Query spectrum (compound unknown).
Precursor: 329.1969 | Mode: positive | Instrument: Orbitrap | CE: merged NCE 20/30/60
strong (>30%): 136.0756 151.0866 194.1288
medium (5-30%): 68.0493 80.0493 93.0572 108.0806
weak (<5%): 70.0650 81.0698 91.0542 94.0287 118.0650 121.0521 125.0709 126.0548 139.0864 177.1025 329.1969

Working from [M+H]+: M = 329.1969 - 1.0073 = 328.1896 Da.
Of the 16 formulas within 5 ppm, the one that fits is C18H24N4O2 (-0.9 ppm, RDBE 9).
Top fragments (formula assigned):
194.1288 C10H16N3O+, loss of C8H9NO
151.0866 C8H11N2O+, loss of C10H14N2O
136.0756 C8H10NO+, loss of C10H15N3O
108.0806 C7H10N+, loss of C11H15N3O2
93.0572 C6H7N+, loss of C12H18N3O2
80.0493 C5H6N+, loss of C13H19N3O2
68.0493 C4H6N+, loss of C14H19N3O2
Substructures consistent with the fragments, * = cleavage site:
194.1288 *N1CCN(c2cc(OC)ccn2)CC1
136.0756 *C(=O)c1cc[nH]c1C(C)C
108.0806 *c1cc[nH]c1C(C)C
80.0493 *c1ccnc(*)c1
These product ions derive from COc1ccnc(N2CCN(C(=O)c3cc[nH]c3C(C)C)CC2)c1, molecular formula C18H24N4O2.
